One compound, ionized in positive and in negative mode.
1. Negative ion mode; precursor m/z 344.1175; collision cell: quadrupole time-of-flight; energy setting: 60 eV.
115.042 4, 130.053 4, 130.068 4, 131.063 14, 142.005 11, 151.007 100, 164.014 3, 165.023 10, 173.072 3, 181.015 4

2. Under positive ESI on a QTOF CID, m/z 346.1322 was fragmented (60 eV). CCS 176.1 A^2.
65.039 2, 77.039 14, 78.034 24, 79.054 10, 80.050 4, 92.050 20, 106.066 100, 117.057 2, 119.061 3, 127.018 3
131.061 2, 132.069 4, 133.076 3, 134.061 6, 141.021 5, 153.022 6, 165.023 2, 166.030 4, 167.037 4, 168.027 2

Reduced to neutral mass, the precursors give 345.1248 from 344.1175 as [M-H]-, 345.1249 from 346.1322 as [M+H]+.
1. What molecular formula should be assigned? C18H20ClN3O2
2. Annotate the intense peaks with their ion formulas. from the [M-H]- precursor, 165.023 C8H6ClN2-, 151.007 C7H4ClN2-, 130.068 C9H8N-, 130.053 C8H6N2-, 115.042 C8H5N-
3. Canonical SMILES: O=C(CCc1cccnc1)Nc1cccc(Cl)c1N1CCOCC1
